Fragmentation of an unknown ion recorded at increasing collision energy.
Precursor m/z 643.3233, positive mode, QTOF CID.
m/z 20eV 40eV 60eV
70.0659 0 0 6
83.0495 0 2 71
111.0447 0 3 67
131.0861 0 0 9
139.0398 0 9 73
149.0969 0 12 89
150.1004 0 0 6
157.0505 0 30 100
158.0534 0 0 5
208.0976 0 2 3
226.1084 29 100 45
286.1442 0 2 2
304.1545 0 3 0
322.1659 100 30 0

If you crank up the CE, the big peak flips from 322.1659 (C17H24NO5+) to 157.0505 (C7H9O4+).
Which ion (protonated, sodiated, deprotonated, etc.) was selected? [2M+H]+
Fragment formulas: 322.1659 C17H24NO5+, 226.1084 C11H16NO4+, 157.0505 C7H9O4+, 149.0969 C10H13O+, 139.0398 C7H7O3+, 111.0447 C6H7O2+, 83.0495 C5H7O+
Molecular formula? C17H23NO5
Enter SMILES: CCc1ccc(C2CCCN2C(=O)C2=CC(O)C(O)C(O)C2)o1
